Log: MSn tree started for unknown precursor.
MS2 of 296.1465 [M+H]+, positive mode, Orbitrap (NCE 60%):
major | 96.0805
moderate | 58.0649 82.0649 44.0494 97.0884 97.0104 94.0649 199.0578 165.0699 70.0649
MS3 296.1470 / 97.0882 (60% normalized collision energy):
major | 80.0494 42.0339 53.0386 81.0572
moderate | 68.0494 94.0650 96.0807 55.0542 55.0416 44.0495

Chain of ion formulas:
C19H22NS+, minus C13H11S gives C6H11N+
Formula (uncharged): C19H21NS. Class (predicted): Organoheterocyclic compounds / Cycloheptathiophenes. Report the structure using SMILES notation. CN1CCC(=C2c3ccccc3CCc3sccc32)CC1. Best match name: Pizotifen.
